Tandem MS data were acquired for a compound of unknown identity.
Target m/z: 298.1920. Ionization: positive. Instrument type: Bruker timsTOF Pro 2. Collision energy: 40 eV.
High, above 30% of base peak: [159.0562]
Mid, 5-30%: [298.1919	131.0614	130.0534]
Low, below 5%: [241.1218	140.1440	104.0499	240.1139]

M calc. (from [M+H]+): 298.1920 - 1.0073 = 297.1847 Da
Q: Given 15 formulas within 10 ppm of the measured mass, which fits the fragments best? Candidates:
C10H25ClFN7 +1.1 ppm, 82%
C18H23N3O +2.1 ppm, 100%
C13H23F4N3 +6.4 ppm, 82%
C11H20FN9 +7.2 ppm, 21%
Fragment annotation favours C18H23N3O, with a +2.1 ppm error and RDBE of 9.
Formulas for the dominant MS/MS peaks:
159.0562 C9H7N2O+, loss of C9H17N
131.0614 C8H7N2+, loss of C10H17NO
130.0534 C8H6N2+, loss of C10H18NO
It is 4-(4-tert-butylpiperidine-1-carbonyl)-1,6-naphthyridine, C18H23N3O; SMILES string CC(C)(C)C1CCN(C(=O)c2ccnc3ccncc23)CC1.
